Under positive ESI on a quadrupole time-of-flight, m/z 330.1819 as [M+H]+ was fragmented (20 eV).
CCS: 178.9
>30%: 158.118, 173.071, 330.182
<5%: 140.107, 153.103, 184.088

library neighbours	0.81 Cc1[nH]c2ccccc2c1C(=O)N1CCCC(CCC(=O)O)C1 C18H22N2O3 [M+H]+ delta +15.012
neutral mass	329.1739
formula	C18H23N3O3
fragments	184.088 C11H10N3+; 173.071 C10H9N2O+; 158.118 C8H16NO2+
smiles	O=C(O)CCC1CCCN(C(=O)CCc2nc3ccccc3[nH]2)C1
